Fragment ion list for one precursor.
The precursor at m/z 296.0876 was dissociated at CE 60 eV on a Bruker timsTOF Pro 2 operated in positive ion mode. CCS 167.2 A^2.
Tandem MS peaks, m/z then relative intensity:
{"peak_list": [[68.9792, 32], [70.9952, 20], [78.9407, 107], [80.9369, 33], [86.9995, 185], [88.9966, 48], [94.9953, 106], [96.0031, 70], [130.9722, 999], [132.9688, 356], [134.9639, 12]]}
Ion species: [M+H-H2O]+
Suggest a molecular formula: C15H20ClNO2S
Tentative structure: CN(Cc1ccc(Cl)s1)C(=O)CC1CC(O)C12CCC2
